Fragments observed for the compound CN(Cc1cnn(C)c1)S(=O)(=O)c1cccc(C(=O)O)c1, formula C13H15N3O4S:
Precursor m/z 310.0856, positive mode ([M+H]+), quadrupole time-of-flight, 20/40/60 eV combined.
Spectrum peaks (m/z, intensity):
strong (>30%): 95.061 121.029 124.087 228.033 292.075 310.086
medium (5-30%): 77.039 83.061 105.034 110.072 168.996 184.990
CCS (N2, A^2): 163.5
